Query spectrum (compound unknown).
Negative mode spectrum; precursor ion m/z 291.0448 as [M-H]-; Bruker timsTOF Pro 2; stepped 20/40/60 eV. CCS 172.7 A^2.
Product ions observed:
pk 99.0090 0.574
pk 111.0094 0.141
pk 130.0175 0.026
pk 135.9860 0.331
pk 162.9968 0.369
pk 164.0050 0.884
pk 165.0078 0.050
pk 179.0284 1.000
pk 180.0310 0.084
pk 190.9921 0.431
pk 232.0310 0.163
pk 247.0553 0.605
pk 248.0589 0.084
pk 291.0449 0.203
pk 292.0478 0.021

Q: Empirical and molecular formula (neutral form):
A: C13H12N2O4S
Q: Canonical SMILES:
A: COc1ccc2nc(N3CC(C(=O)O)CC3=O)sc2c1
